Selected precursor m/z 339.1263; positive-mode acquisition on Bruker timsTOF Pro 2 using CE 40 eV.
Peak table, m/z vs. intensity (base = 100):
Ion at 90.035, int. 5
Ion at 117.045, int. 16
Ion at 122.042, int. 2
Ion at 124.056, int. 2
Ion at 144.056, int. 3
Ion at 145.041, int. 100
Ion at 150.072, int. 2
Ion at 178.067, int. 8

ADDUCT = [M+H]+
FORMULA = C18H15FN4O2
RDBE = 13
SMILES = O=C(NC1CCN(c2ccccc2F)C1=O)c1cccc2cn[nH]c12
